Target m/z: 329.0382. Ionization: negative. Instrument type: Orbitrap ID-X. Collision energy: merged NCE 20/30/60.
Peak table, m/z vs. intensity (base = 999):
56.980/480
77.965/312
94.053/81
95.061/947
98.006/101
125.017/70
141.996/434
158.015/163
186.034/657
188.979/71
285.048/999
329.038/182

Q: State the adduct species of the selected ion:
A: [M-H]-
Q: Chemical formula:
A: C11H14N4O4S2
Q: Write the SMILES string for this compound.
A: Cc1n[nH]c(C)c1S(=O)(=O)NCCc1nc(C(=O)O)cs1
